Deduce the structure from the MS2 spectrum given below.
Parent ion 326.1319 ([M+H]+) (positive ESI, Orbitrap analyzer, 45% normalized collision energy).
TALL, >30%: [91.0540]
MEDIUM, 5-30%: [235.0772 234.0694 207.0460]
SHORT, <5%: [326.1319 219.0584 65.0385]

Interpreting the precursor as [M+H]+ gives M = 326.1319 - 1.0073, i.e. 325.1246 Da.
Of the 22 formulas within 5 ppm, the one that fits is C18H19N3OS (-0.8 ppm, RDBE 11).
With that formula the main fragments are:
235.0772 C11H13N3OS+, loss of C7H7
234.0694 C11H12N3OS+, loss of toluene (C7H8)
207.0460 C9H9N3OS+, loss of C9H11
91.0540 C7H7+, loss of C11H13N3OS; benzyl/tropylium
Cleavage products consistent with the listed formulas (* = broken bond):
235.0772 *Nc1nc2sc3c(c2c(=O)n1C)CCCC3
234.0694 *Nc1nc2sc3c(c2c(=O)n1C)CCCC3
91.0540 *Cc1ccccc1
It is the C18H19N3OS compound drawn as Cn1c(NCc2ccccc2)nc2sc3c(c2c1=O)CCCC3.
